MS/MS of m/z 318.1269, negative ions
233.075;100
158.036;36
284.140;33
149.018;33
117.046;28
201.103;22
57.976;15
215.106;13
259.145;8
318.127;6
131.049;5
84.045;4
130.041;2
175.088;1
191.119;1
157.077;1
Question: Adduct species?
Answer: [M-H]-
Question: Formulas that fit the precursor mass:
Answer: C15H23ClFNO3 (-2.7 ppm), C16H21N3O2S (-4.0 ppm), C14H15F2N7 (-4.8 ppm), C8H23ClFN7OS (-4.9 ppm), C13H22ClF4NO (+4.9 ppm); 21 CHNOPSFCl formulas within 5 ppm
Question: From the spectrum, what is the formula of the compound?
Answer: C16H21N3O2S
Question: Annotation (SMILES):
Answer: C1CC1C(=O)NC(=S)Nc1ccc(NC(=O)CC(C)C)cc1
Question: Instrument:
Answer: Orbitrap ID-X, MSn scans merged into one pseudo-MS2
Question: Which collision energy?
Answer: NCE 15/20/40/60 merged
